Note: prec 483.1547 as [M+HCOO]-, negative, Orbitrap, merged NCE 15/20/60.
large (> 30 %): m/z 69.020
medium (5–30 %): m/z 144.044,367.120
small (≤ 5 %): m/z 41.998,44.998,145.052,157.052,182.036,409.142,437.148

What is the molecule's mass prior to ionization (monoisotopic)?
438.1571
Which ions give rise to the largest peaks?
437.148 C22H22ClN6O2-
From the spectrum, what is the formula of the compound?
C22H23ClN6O2
Which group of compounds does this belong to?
Indoles
What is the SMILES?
COc1ccc2[nH]cc(CCNC(=O)CC(Cn3cnnn3)c3ccc(Cl)cc3)c2c1
